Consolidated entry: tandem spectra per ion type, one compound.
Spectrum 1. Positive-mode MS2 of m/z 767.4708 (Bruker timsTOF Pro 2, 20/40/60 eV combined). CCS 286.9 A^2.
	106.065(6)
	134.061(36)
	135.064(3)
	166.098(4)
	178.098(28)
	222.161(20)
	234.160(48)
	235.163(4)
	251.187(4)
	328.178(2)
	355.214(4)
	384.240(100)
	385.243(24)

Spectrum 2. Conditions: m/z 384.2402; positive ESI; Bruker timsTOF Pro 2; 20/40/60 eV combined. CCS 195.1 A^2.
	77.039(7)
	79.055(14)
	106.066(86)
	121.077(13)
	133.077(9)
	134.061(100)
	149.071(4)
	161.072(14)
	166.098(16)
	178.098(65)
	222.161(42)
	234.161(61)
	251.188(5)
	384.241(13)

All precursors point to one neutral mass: 383.2318 from 767.4708 as [2M+H]+, 383.2329 from 384.2402 as [M+H]+.
1. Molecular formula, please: C21H29N5O2
2. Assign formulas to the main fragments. from the [2M+H]+ precursor, 384.240 C21H30N5O2+, 234.160 C13H20N3O+, 222.161 C12H20N3O+, 178.098 C9H12N3O+, 134.061 C8H8NO+
3. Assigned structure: Cn1cc(C2C(CNC(=O)c3cc[nH]c3C3CC3)CC(=O)N2C(C)(C)C)cn1
